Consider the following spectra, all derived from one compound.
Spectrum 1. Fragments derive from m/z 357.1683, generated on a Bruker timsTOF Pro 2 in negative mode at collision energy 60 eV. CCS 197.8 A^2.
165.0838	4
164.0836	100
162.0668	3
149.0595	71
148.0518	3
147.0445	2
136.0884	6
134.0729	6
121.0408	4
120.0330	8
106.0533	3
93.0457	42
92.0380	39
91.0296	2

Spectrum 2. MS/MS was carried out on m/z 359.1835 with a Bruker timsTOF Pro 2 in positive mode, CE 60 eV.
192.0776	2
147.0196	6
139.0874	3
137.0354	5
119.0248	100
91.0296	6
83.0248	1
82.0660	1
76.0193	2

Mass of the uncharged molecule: 358.1756 from 357.1683 as [M-H]-, 358.1762 from 359.1835 as [M+H]+.
Molecular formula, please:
C17H22N6O3
What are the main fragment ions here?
from the [M+H]+ precursor, 147.0196 C7H3N2O2+, 137.0354 C6H5N2O2+, 119.0248 C6H3N2O+, 91.0296 C5H3N2+
Top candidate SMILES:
Cc1noc(C2CCCN(C(=O)Nc3ccnc(C(=O)N(C)C)c3)C2)n1
